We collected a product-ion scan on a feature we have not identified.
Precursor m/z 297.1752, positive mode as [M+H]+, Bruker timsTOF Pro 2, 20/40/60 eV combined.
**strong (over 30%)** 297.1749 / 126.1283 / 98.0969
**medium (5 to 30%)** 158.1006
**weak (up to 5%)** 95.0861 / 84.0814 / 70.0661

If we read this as [M+H]+, the neutral should be 297.1752 - 1.0073 = 296.1679 Da.
formula_candidates=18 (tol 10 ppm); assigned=C14H24N4OS; error=+2.8 ppm; rdbe=5
Top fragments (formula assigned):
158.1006 C8H16NS+, loss of C6H9N3O
126.1283 C8H16N+, loss of C6H9N3OS
98.0969 C6H12N+, loss of C8H13N3OS
84.0814 C5H10N+, loss of C9H15N3OS; tetrahydropyridinium (piperidine type)
70.0661 C4H8N+, loss of C10H17N3OS
Solution: (4-cyclopropyl-5-{[2-(1-methylpiperidin-2-yl)ethyl]sulfanyl}-4H-1,2,4-triazol-3-yl)methanol (C14H24N4OS), SMILES OCc1nnc(SCCC2CCCCN2C)n1C1CC1.
